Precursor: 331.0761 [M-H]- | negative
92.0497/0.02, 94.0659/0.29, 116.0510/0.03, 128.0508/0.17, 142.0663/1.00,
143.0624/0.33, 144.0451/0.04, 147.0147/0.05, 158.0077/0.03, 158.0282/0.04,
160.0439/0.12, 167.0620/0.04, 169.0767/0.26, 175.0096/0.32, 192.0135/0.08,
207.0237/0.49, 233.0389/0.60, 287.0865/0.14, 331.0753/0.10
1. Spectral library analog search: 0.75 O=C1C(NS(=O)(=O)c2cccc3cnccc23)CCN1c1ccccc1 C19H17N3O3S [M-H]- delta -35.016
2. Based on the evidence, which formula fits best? C16H16N2O4S
3. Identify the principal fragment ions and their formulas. 233.0389 C11H9N2O2S-, 207.0237 C9H7N2O2S-, 175.0096 C9H5NOS-, 128.0508 C9H6N-, 94.0659 C6H8N-
4. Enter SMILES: O=C(O)C1CC2CCC1N2S(=O)(=O)c1cnc2ccccc2c1
5. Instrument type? Bruker timsTOF Pro 2
6. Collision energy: 40 eV
7. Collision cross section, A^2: 173.0
